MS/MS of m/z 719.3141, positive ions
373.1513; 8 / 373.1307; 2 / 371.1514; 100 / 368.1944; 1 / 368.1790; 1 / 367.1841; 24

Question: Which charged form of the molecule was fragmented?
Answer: [2M+Na]+
Question: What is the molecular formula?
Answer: C17H24N4O2S
Question: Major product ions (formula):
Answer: 371.1514 C17H24N4NaO2S+
Question: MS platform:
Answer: Bruker timsTOF Pro 2
Question: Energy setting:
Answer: 20 eV
Question: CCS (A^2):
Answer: 265.6
